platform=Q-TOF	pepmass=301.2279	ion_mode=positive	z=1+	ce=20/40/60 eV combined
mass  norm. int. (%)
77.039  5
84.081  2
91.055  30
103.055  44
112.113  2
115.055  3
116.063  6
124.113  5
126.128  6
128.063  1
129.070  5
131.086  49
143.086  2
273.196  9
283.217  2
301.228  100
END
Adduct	[M+H]+
Formula	C19H28N2O
Diagnostic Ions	77.039 = phenyl
Smiles	CCCN1CCC(CNC(=O)C2(c3ccccc3)CCC2)C1
Name	1-phenyl-N-[(1-propylpyrrolidin-3-yl)methyl]cyclobutane-1-carboxamide
